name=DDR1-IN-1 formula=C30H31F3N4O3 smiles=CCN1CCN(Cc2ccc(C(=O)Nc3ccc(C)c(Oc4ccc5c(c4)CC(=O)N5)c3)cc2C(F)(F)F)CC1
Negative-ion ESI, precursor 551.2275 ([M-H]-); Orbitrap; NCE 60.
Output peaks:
130.029|0.03,132.045|0.15,146.024|0.11,147.032|0.62,
148.040|0.34,159.042|0.02,236.070|0.07,251.082|0.09,
252.089|0.03,264.053|0.02,271.142|0.34,277.061|0.02,
278.068|0.04,279.076|1.00,306.074|0.05,437.111|0.07,
438.119|0.09
